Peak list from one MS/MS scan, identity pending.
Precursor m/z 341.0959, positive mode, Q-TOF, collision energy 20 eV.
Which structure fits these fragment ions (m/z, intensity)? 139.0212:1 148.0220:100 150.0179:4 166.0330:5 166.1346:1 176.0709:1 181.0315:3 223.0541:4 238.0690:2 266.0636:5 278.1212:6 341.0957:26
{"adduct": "[M+H]+", "fragments": "166.0330 C8H8NOS+; 148.0220 C8H6NS+", "formula": "C18H16N2O3S", "rdbe": "12", "smiles": "O=C(Cc1ccccc1)NCC(=O)OCc1nc2ccccc2s1", "name": "(1,3-benzothiazol-2-yl)methyl 2-(2-phenylacetamido)acetate"}
